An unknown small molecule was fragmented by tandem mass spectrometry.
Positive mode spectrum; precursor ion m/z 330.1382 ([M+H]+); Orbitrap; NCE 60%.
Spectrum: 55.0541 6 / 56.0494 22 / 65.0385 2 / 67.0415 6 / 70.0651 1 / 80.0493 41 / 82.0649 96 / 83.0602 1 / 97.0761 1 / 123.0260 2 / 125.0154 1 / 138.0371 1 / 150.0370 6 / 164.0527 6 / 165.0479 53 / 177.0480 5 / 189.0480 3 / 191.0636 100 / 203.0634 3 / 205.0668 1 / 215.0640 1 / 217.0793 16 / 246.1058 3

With [M+H]+ as the ion type, we get M = 330.1382 - 1.0073 = 329.1309.
22 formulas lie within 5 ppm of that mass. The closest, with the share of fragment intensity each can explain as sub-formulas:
C16H19N5OS -0.3 ppm, 100%
C10H18F3N5O4 -0.5 ppm, 82%
C15H21ClFN3O2 +0.9 ppm, 94%
C8H21ClFN9S -1.2 ppm, 83%
C13H20FN5O2S -3.8 ppm, 99%
Given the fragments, C16H19N5OS is the most plausible formula (-0.3 ppm; RDBE 10).
Going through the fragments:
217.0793 C12H13N2S+, loss of C4H7N3O
191.0636 C10H11N2S+, loss of C6H9N3O
165.0479 C8H9N2S+, loss of C8H11N3O
150.0370 C8H8NS+, loss of C8H12N4O
82.0649 C5H8N+, loss of C11H12N4OS
80.0493 C5H6N+, loss of C11H14N4OS
67.0415 C4H5N+, loss of C12H15N4OS
56.0494 C3H6N+, loss of C13H14N4OS
55.0541 C4H7+, loss of C12H13N5OS
The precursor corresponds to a C16H19N5OS species with structure Cc1nnc(CN2CCN(c3nc4c(C)cccc4s3)CC2)o1.
